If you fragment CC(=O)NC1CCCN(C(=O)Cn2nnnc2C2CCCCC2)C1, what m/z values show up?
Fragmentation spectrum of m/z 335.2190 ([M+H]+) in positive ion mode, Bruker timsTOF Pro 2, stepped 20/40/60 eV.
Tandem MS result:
      Product m/z RelativeIntensity
           84.082               100
          126.092                82
          127.089                35
          143.119                35
          153.103                29
          169.098                42
          198.125                27
          307.213                93
Ion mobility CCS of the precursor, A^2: 185.9
